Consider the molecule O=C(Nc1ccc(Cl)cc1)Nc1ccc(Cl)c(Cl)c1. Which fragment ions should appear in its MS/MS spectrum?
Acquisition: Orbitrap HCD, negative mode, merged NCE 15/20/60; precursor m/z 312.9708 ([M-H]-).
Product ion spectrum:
major:
159.9724 [C6H4Cl2N-]
moderate:
126.0114 [C6H5ClN-]
minor:
312.9697 [C13H8Cl3N2O-]
